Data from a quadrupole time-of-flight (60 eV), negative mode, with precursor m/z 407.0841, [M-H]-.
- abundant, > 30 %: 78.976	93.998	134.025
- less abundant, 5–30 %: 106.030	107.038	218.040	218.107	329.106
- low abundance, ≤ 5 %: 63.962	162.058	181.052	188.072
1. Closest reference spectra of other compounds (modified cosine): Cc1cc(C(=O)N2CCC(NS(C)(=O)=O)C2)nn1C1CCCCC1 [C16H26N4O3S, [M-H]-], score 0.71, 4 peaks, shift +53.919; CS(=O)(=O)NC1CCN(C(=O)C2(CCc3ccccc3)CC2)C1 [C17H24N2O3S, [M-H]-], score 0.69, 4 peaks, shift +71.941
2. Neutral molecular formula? C19H21ClN2O4S
3. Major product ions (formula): 329.106 C18H18ClN2O2-, 134.025 C7H4NO2-, 93.998 CH4NO2S-
4. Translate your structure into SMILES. CS(=O)(=O)N1CCC(C(=O)Nc2ccc(Oc3ccccc3Cl)cc2)CC1
